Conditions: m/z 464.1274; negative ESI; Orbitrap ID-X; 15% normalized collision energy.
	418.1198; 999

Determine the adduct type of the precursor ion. [M+HCOO]-. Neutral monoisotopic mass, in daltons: 419.1293. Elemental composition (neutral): C20H19F2N3O5. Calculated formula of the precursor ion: C21H20F2N3O7-. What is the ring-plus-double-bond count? 12. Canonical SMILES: CC1CCOC2Cn3cc(C(=O)NCc4ccc(F)cc4F)c(=O)c(O)c3C(=O)N12. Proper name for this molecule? Dolutegravir.
